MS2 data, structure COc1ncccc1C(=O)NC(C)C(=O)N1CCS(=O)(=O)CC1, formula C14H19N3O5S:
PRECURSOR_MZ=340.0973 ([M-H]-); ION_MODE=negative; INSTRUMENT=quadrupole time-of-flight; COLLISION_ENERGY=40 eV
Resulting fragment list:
mz:78.035 int:5 C5H4N-; mz:78.986 int:9 CH3O2S-; mz:90.986 int:33 C2H3O2S-; mz:93.046 int:3 C5H5N2-; mz:97.040 int:13 C4H5N2O-; mz:106.030 int:3 C6H4NO-; mz:108.045 int:5 C6H6NO-; mz:111.057 int:14 C5H7N2O-; mz:113.036 int:65 C4H5N2O2-; mz:120.045 int:4 C7H6NO-; mz:132.033 int:3 C7H4N2O-; mz:139.051 int:100 C6H7N2O2-; mz:147.057 int:22 C8H7N2O-; mz:162.068 int:5 C8H8N3O-; mz:177.068 int:5 C9H9N2O2-; mz:190.038 int:14 C9H6N2O3-; mz:190.062 int:22 C9H8N3O2-; mz:205.061 int:12 C10H9N2O3-; mz:222.089 int:6 C10H12N3O3-; mz:248.104 int:25 C12H14N3O3-
